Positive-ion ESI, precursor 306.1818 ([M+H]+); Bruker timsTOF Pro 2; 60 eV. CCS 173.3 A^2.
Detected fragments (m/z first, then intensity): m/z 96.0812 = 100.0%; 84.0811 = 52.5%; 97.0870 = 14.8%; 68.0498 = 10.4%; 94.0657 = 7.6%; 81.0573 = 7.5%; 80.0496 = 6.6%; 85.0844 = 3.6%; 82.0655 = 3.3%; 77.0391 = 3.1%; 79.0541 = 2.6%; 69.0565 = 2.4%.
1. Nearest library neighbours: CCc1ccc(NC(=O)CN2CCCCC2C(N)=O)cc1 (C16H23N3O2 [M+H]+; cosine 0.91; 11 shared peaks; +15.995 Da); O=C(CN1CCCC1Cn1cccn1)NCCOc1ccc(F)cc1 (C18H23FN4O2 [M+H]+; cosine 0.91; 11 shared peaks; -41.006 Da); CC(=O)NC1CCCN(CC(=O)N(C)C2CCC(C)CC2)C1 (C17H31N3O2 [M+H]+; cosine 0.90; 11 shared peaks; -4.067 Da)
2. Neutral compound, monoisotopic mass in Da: 305.1739
3. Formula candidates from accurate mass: C9H23N9OS (-0.3 ppm), C13H24FN3O4 (-1.8 ppm), C16H23N3O3 (+1.9 ppm), C11H23F4N3O2 (+6.2 ppm); 16 CHNOPSFCl formulas within 10 ppm
4. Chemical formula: C16H23N3O3
5. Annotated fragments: 96.0812 C6H10N+; 84.0811 C5H10N+; 68.0498 C4H6N+
6. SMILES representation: NC(=O)C1CCCCN1CC(=O)NCCOc1ccccc1
